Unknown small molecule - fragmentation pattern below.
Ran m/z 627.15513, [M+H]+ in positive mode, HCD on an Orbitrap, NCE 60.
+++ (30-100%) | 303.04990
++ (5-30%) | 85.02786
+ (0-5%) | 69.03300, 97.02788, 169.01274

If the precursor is [M+H]+, then M = 627.15513 - 1.0073 = 626.1479 Da.
My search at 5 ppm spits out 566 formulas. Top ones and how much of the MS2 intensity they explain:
C25H26N10O6S2 +0.1 ppm, 100%
C32H23F5N2O6 +0.4 ppm, 100%
C25H32F2O14S -0.4 ppm, 100%
C27H30O17 -0.7 ppm, 100%
Rather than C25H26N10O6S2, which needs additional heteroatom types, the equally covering C27H30O17 is selected (-0.7 ppm, RDBE 13).
Top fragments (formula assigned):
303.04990 C15H11O7+, loss of C12H20O10
85.02786 C4H5O2+, loss of C23H26O15
69.03300 C4H5O+, loss of C23H26O16
Assigned: Linocinamarin / C27H30O17 / O=c1c(OC2OC(CO)C(O)C(O)C2O)c(-c2ccc(O)cc2)oc2c(OC3OC(CO)C(O)C(O)C3O)c(O)cc(O)c12
Predicted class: Phenylpropanoids and polyketides > Flavonoids
Taxa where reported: Rhodiola rosea
